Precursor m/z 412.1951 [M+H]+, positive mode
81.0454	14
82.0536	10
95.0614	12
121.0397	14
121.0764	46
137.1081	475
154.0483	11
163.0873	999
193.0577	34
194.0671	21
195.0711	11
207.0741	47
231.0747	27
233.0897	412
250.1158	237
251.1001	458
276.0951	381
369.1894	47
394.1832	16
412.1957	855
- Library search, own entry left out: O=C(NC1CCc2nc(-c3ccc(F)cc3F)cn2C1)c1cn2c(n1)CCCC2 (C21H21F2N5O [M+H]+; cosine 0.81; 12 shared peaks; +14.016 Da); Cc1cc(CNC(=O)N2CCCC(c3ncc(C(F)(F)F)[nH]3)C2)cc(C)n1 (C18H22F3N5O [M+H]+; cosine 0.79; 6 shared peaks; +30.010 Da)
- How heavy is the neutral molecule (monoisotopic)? 411.1871
- Best-fit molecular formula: C22H23F2N5O
- Precursor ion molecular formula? C22H24F2N5O+
- Assign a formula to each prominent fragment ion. 276.0951 C14H12F2N3O+; 250.1158 C13H14F2N3+; 233.0897 C13H11F2N2+; 207.0741 C11H9F2N2+; 193.0577 C10H7F2N2+; 163.0873 C9H11N2O+; 121.0764 C7H9N2+
- Elucidated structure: CC1CCCc2ncc(C(=O)NC3CCc4nc(-c5ccc(F)cc5F)cn4C3)n21
- Which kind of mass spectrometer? Bruker timsTOF Pro 2
- Collision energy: 40 eV
- CCS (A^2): 203.5
